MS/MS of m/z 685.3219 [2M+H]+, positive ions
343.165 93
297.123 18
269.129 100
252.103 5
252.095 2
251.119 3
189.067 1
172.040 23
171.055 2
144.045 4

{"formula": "C19H22N2O4", "fragments": "343.165 C19H23N2O4+, 297.123 C17H17N2O3+, 269.129 C16H17N2O2+, 252.103 C16H14NO2+, 172.040 C10H6NO2+, 144.045 C9H6NO+", "rdbe": "10", "smiles": "[nH]1c(C(=O)NC2(C(=O)OCC)CCCCC2)cc2ccccc2c1=O", "name": "ethyl 1-(1-oxo-1,2-dihydroisoquinoline-3-amido)cyclohexane-1-carboxylate", "instrument": "Bruker timsTOF Pro 2", "collision_energy": "stepped 20/40/60 eV", "ccs": "253.5"}
